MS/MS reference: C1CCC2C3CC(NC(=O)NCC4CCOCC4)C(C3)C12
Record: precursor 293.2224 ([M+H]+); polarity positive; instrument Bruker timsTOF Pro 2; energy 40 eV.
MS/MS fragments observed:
mass: 79.055; 81.071; 93.071; 99.081; 107.087; 116.108; 135.118
abundance: 4; 9; 6; 100; 3; 12; 13
